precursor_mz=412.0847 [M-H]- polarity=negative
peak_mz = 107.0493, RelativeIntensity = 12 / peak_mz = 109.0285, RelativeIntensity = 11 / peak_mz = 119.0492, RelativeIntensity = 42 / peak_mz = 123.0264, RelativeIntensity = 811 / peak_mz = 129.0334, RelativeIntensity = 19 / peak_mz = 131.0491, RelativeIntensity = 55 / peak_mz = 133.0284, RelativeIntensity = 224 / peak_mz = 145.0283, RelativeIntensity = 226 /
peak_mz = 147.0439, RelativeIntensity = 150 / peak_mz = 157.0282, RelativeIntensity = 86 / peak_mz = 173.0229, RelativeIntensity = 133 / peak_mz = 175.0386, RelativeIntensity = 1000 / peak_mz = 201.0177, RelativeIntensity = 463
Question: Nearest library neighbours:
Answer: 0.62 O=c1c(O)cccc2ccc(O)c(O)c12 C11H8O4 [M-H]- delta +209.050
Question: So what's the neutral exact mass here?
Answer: 413.0933
Question: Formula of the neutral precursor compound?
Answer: C21H19NO6S
Question: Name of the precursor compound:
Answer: EiM07-29661
Question: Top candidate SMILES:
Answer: O=C(Cc1cc(=O)oc2cc(O)ccc12)NC(CSCc1ccccc1)C(=O)O
Question: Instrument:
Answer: Orbitrap ID-X
Question: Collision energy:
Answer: 60% (normalized)
